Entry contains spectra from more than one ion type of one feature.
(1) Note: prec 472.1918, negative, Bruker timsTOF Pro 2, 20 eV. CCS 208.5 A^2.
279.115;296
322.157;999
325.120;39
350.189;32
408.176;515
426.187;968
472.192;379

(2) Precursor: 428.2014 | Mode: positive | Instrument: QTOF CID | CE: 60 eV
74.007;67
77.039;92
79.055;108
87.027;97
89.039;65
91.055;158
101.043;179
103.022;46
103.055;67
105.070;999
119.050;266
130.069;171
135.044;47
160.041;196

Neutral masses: 427.1936 from 472.1918 as [M+HCOO]-; 427.1941 from 428.2014 as [M+H]+.
{"formula": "C23H29N3O3S", "fragments": "from the [M+HCOO]- precursor, 426.187 C23H28N3O3S-; 408.176 C23H26N3O2S-; 350.189 C21H24N3O2-; 322.157 C19H20N3O2-; 279.115 C17H15N2O2-", "smiles": "Cc1ccc(CNC(=O)c2cccc(CNC(=O)N3CCS(=O)CC(C)C3)c2)cc1"}
